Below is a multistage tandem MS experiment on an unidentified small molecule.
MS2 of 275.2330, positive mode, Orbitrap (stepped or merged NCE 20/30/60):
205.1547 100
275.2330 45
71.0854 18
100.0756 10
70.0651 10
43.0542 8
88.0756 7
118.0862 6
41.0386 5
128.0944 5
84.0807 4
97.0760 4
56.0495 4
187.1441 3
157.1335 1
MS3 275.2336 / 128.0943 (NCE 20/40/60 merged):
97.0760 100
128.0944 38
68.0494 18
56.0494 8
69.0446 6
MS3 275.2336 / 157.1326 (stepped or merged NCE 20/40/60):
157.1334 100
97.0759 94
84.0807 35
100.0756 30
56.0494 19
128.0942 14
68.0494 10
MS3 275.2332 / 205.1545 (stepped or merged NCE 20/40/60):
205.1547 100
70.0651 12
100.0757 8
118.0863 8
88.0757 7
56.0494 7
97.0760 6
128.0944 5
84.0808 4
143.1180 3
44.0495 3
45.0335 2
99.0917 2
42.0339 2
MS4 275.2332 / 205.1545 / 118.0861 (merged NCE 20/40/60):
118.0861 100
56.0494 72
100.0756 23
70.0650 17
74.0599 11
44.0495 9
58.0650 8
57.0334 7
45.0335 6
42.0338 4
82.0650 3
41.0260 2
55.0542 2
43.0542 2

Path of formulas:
C14H31N2O3+, minus C8H19O2 gives C6H12N2O+
C14H31N2O3+, minus C6H14O2 gives C8H17N2O+
C14H31N2O3+, minus C5H10 gives C9H21N2O3+, minus C4H9NO gives C5H12NO2+
Adduct: [M+H]+
Formula: C14H30N2O3
Smiles: CCC(C)(C)OCC(O)CN1CCN(CCO)CC1
